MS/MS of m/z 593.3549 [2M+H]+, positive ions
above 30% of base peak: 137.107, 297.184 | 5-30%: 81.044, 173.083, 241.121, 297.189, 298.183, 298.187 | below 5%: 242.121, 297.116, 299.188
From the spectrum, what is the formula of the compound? C16H20N6. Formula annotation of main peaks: 297.184 C16H21N6+, 241.121 C12H13N6+, 173.083 C9H9N4+, 137.107 C8H13N2+, 81.044 C4H5N2+. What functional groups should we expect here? benzene ring; pyrazole. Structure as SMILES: CC(C)(C)n1cc(CNc2nncn2-c2ccccc2)cn1. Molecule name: N-[(1-tert-butyl-1H-pyrazol-4-yl)methyl]-4-phenyl-4H-1,2,4-triazol-3-amine. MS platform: Bruker timsTOF Pro 2. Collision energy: 40 eV.
